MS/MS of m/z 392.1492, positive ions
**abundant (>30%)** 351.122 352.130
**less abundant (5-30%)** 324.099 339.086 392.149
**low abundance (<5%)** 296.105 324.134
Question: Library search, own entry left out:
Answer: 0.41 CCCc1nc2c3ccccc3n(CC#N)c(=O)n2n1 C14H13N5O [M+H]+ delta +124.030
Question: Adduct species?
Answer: [M+H]+
Question: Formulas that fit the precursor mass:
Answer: C23H21NO5 (-0.1 ppm), C13H30NO8PS (-2.7 ppm), C18H22ClF4N3 (-4.9 ppm); 57 CHNOPSFCl formulas within 5 ppm
Question: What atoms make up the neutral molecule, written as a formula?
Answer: C23H21NO5
Question: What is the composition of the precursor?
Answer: C23H22NO5+
Question: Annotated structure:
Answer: CCc1cc2c(=O)c(-c3ccc4c(c3)OCCCO4)c(C)oc2cc1OCC#N
Question: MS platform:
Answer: Orbitrap ID-X
Question: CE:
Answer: NCE 45%
